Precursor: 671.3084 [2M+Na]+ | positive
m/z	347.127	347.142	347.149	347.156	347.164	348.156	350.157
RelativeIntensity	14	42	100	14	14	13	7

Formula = C18H20N4O2
Instrument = Bruker timsTOF Pro 2
Collision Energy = 20 eV
Ccs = 263.6
